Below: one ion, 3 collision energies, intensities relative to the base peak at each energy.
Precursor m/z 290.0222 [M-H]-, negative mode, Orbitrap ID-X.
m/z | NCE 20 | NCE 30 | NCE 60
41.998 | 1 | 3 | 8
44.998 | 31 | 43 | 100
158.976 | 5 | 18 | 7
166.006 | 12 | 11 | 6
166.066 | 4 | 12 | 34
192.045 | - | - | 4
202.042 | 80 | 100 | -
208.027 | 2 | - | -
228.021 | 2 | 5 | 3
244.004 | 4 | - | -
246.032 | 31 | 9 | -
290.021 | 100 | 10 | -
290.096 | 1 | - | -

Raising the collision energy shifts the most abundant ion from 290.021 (C14H9ClNO4-) to 44.998 (CHO2-).
Question: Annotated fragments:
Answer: 246.032 C13H9ClNO2-, 202.042 C12H9ClN-, 166.066 C12H8N-, 44.998 CHO2-
Question: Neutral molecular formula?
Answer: C14H10ClNO4
Question: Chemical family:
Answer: Benzenoids > Benzene and substituted derivatives > Benzoic acids and derivatives
Question: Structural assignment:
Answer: O=C(O)c1ccccc1Nc1cc(Cl)ccc1C(=O)O
Question: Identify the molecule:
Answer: Lobenzarit
